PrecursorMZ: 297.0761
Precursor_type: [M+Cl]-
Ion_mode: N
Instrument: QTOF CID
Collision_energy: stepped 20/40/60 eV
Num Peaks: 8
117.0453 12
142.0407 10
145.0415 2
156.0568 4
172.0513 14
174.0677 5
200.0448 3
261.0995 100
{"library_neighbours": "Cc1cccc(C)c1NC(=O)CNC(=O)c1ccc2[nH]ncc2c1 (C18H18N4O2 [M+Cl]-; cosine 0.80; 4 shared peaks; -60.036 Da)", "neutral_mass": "262.1066", "formula": "C12H14N4O3", "precursor_ion": "C12H14ClN4O3-", "fragments": "261.0995 C12H13N4O3-; 200.0448 C10H6N3O2-; 174.0677 C9H8N3O-; 172.0513 C9H6N3O-; 156.0568 C9H6N3-; 142.0407 C8H4N3-; 117.0453 C7H5N2-", "neutral_losses": "ClH (hydrogen chloride) to 261.0995", "smiles": "O=C(CNC(=O)c1ccc2[nH]ncc2c1)NCCO"}
